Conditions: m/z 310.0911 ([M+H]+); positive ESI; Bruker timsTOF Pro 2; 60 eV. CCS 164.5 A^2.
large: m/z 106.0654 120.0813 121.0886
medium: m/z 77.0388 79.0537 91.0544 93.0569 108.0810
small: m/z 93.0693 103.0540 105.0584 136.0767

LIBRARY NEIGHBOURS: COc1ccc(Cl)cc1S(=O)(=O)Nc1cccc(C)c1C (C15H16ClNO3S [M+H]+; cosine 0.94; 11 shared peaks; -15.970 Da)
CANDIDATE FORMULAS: C15H16FNO3S (+1.1 ppm), C9H19Cl2F2N3O2 (+5.1 ppm), C15H11N5O3 (-7.7 ppm), C12H20FNO3S2 (-9.8 ppm); 48 CHNOPSFCl formulas within 10 ppm
FORMULA: C15H16FNO3S
SMILES: COc1ccc(F)cc1S(=O)(=O)Nc1cc(C)cc(C)c1
